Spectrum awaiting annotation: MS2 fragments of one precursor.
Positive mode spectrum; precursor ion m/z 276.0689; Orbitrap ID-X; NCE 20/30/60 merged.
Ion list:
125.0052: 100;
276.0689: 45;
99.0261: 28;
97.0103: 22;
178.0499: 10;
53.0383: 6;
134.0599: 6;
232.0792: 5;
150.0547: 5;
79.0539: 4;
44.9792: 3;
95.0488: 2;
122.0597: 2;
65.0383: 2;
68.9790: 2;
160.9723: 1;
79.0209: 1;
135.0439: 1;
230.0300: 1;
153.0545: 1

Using [M+H]+, the arithmetic 276.0689 - 1.0073 gives 275.0616 Da for M.
Mass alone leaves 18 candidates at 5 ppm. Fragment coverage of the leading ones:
C14H13NO3S 0.0 ppm, 99%
C7H13N7OS2 -2.5 ppm, 93%
C9H14ClN5OS +3.1 ppm, 91%
C8H14N5O2PS +3.8 ppm, 91%
C11H14FNO4S -4.1 ppm, 99%
Result: C14H13NO3S (0.0 ppm, RDBE 9). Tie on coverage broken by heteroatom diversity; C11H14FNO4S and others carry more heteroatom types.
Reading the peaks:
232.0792 C13H14NOS+, loss of carbon dioxide (CO2)
178.0499 C9H8NO3+, loss of C5H6S
150.0547 C8H8NO2+, loss of C6H6OS
134.0599 C8H8NO+, loss of C6H6O2S
125.0052 C6H5OS+, loss of C8H9NO2
99.0261 C5H7S+, loss of C9H7NO3
97.0103 C5H5S+, loss of C9H9NO3
Give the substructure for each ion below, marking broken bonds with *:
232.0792 *c1ccc(NC(=O)c2cscc2C)cc1C
178.0499 *C(=O)Nc1ccc(C(=O)O)c(C)c1
150.0547 *Nc1ccc(C(=O)O)c(C)c1
125.0052 *C(=O)c1cscc1C
The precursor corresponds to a C14H13NO3S species with structure Cc1cc(NC(=O)c2cscc2C)ccc1C(=O)O.
